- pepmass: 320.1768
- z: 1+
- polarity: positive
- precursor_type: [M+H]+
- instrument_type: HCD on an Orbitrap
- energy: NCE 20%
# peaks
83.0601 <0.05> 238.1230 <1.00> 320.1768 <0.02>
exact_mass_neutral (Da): 319.1685. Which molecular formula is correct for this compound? C20H21N3O. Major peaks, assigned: 238.1230 C16H16NO+; 83.0601 C4H7N2+. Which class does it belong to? Benzenoids > Benzene and substituted derivatives > Diphenylmethanes. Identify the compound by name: Imidafenacin. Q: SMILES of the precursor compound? c1(C)nccn1CCC(C(N)=O)(c1ccccc1)c1ccccc1.
